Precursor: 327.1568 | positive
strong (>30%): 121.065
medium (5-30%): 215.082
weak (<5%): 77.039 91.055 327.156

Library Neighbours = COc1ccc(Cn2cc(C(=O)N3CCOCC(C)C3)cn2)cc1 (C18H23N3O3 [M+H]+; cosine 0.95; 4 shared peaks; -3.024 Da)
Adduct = [M+H]+
Neutral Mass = 326.1491
Candidate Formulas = C16H18N6O2 (+1.2 ppm), C14H28FO3PS (+4.4 ppm), C12H24ClFN4O3 (-7.9 ppm), C17H27O2PS (+7.9 ppm); 47 CHNOPSFCl formulas within 10 ppm
Formula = C16H18N6O2
Fragments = 215.082 C12H11N2O2+; 121.065 C8H9O+; 77.039 C6H5+
Smiles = COc1ccc(Cn2cc(C(=O)N(C)Cc3nnc[nH]3)cn2)cc1
Instrument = Bruker timsTOF Pro 2
Collision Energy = 20/40/60 eV combined
Ccs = 183.4
